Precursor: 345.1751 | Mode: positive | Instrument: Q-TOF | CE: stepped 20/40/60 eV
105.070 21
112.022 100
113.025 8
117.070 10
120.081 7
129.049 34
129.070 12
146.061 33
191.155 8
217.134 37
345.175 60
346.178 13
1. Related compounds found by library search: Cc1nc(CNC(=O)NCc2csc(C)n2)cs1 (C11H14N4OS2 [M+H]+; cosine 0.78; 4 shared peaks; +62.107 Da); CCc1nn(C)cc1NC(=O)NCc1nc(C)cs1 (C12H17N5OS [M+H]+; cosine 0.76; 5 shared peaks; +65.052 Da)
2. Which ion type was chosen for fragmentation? [M+H]+
3. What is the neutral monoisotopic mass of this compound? 344.1671
4. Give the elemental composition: C18H24N4OS
5. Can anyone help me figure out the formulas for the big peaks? 217.134 C13H17N2O+, 146.061 C9H8NO+, 129.049 C5H9N2S+, 112.022 C5H6NS+, 105.070 C8H9+
6. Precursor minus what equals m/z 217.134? C5H8N2S
7. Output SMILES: CC(NC(=O)NCc1cccc(CN2CCCC2)c1)c1nccs1
